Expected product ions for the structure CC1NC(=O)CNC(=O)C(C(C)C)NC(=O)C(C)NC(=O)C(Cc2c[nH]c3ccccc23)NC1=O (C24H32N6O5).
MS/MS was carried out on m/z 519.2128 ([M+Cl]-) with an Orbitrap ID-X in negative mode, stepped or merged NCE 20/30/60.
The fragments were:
M, 5-30% | 87.0561 109.0405 115.0875 127.0511 144.0776 183.0883
S, 30-100% | 197.1039 225.1350 243.1452 354.1761 483.2345 [C24H31N6O5-] 519.2119
